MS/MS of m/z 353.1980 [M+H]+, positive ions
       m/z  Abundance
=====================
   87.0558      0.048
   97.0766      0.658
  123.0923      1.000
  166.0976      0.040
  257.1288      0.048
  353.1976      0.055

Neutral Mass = 352.1899
Candidate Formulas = C17H33FO2S2 (+0.3 ppm), C20H24N4O2 (+2.3 ppm), C16H29FO7 (+2.8 ppm); 40 CHNOPSFCl formulas within 10 ppm
Formula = C20H24N4O2
Fragments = 257.1288 C15H17N2O2+; 166.0976 C8H12N3O+; 123.0923 C7H11N2+; 97.0766 C5H9N2+; 87.0558 C3H7N2O+
Rdbe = 11
Smiles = Cc1c(C(C)NC(=O)NCCOc2ccc3ccccc3c2)cnn1C
Instrument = Bruker timsTOF Pro 2
Collision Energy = 20 eV
Ccs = 175.7
